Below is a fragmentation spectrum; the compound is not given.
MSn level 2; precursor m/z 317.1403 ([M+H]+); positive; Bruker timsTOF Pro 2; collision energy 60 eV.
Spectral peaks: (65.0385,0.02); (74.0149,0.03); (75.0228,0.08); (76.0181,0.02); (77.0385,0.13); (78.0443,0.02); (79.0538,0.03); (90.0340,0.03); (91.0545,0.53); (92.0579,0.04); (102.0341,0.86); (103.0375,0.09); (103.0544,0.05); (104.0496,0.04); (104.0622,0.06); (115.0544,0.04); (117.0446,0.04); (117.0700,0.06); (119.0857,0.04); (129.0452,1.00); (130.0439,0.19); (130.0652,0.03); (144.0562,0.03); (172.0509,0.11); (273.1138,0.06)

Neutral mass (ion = [M+H]+): 317.1403 - 1.0073 = 316.1330 Da.
Elemental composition C19H16N4O (+1.9 ppm, RDBE 14), picked from 47 formulas within 10 ppm.
Fragment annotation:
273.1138 C17H13N4+, loss of C2H4O
117.0700 C9H9+, loss of C10H8N4O
91.0545 C7H7+, loss of C12H10N4O; benzyl/tropylium
77.0385 C6H5+, loss of C13H12N4O; phenyl
75.0228 C6H3+, loss of C13H14N4O
Fragment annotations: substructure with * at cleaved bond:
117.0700 *c1ccc(C(C)C)cc1
77.0385 *c1ccc(*)cc1
75.0228 *c1ccc(*)cc1
Answer: C19H16N4O, n12cnc3ccccc3c1nc(=O)c(-c1ccc(C(C)C)cc1)n2
